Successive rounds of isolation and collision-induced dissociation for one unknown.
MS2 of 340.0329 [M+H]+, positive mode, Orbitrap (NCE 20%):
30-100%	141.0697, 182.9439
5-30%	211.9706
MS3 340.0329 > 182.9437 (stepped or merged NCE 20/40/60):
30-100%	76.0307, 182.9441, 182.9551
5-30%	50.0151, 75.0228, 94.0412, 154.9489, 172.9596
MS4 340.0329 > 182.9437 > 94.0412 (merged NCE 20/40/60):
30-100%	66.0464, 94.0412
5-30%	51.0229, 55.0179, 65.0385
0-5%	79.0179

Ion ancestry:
C18H15BrNO+ -(C11H11N)-> C7H4BrO+
- Proposed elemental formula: C18H14BrNO
- Resolved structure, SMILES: O=C(NCc1cccc2ccccc12)c1ccccc1Br
